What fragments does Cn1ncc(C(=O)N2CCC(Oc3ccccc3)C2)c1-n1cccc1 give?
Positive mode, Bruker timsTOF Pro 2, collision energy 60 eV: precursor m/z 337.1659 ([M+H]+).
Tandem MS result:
Peak m/z	Rel. Int.
174.067	999
119.061	433
92.050	322
104.050	283
103.042	269
159.043	167
105.045	159
93.045	137
117.045	122
146.072	104
CCS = 181.2
